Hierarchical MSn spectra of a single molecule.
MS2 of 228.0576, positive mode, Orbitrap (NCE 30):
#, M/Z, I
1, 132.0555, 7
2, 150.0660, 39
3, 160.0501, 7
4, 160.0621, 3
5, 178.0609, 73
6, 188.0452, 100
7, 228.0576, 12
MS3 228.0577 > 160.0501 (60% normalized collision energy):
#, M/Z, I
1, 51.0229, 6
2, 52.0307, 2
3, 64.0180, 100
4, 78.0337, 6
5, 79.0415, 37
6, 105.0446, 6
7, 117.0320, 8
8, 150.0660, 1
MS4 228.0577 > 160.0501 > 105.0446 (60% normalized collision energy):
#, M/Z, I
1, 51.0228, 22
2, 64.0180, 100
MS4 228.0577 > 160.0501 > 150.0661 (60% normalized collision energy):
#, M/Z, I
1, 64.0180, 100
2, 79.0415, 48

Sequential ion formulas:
C9H8F2N3O2+ -(CH2F2O)-> C8H6N3O+ -(C2HNO)-> C6H5N2+
Question: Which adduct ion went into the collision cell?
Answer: [M+H]+
Question: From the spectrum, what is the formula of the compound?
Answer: C9H7F2N3O2
Question: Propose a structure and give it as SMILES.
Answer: Cn1ncc2nc(C(F)F)c(C(=O)O)cc21
